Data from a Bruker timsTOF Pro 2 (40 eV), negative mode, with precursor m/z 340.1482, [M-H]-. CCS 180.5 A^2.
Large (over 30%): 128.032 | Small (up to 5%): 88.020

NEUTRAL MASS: 341.1551
FORMULA: C16H21F2N3O3
FRAGMENTS: 128.032 C6H4F2N-
SMILES: O=C(Nc1ccc(F)c(F)c1)C(=O)NCCCN1CCC(O)CC1
